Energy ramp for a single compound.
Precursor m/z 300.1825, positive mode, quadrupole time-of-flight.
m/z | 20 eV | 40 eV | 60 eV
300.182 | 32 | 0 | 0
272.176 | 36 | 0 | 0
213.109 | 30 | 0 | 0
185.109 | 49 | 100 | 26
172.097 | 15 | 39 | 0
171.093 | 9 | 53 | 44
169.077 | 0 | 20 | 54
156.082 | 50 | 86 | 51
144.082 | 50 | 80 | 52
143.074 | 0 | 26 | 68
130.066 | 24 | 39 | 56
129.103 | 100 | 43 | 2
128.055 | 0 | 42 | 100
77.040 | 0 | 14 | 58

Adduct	[M+H]+
Formula	C16H21N5O
Smiles	CC(C)NC(=O)CN1CCc2c(nnn2-c2ccccc2)C1
